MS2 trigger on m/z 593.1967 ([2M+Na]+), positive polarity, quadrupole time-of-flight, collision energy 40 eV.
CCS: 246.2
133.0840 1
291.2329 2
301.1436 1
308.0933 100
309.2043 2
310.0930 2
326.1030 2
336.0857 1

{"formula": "C13H19NO4S", "fragments": "308.0933 C13H19NNaO4S+", "rdbe": "5", "smiles": "CCCOc1ccc(S(=O)(=O)N2CCOCC2)cc1"}
